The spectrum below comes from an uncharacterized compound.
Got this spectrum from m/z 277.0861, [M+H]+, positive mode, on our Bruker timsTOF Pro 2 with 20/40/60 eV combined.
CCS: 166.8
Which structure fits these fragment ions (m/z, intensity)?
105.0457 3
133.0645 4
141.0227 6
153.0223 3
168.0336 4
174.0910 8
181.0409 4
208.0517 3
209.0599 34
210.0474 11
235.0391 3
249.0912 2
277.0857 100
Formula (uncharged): C13H13ClN4O
Inferred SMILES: c1(-c2n[nH]c(C)n2)ccc(NC(=O)C2CC2)cc1Cl
